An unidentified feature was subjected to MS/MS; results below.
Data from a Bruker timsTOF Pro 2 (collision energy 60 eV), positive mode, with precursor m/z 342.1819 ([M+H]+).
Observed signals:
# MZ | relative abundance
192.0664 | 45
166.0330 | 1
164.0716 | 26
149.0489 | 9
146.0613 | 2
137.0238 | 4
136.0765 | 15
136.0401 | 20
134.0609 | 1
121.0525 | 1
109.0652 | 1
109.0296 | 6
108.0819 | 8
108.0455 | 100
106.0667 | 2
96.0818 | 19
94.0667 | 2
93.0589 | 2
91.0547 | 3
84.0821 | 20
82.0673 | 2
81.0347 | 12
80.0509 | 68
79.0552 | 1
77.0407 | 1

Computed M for [M+H]+: 342.1819 - 1.0073 = 341.1746
The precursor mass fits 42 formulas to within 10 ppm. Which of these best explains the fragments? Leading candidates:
C12H23N9OS 0.0 ppm, 100%
C16H24FN3O4 -1.4 ppm, 100%
C19H23N3O3 +2.0 ppm, 100%
C17H28NO4P -2.8 ppm, 100%
Rather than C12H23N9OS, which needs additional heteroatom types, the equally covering C19H23N3O3 is selected (+2.0 ppm, RDBE 10).
Subformula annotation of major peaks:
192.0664 C10H10NO3+, loss of C9H14N2
164.0716 C9H10NO2+, loss of C10H14N2O
136.0401 C7H6NO2+, loss of C12H18N2O
108.0455 C6H6NO+, loss of C13H18N2O2
96.0818 C6H10N+, loss of C13H14N2O3
84.0821 C5H10N+, loss of C14H14N2O3; tetrahydropyridinium (piperidine type)
80.0509 C5H6N+, loss of C14H18N2O3
Match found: C19H23N3O3 / CCC(=O)Nc1ccc(O)c(C(=O)N2CCC(n3cccc3)CC2)c1
Other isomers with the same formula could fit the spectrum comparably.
